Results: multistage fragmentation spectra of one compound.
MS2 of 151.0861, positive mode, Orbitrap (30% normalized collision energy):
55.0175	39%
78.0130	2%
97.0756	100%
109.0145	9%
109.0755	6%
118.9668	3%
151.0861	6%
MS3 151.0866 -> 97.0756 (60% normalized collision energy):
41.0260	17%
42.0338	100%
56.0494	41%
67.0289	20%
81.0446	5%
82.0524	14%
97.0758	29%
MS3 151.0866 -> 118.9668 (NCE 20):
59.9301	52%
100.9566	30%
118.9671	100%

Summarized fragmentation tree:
C8H11N2O+ -(C3H2O)-> C5H9N2+
Which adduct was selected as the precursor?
[M+H-H2O]+
Formula:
C8H12N2O2
Tentative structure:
Cc1cc(C)n(CCC(=O)O)n1
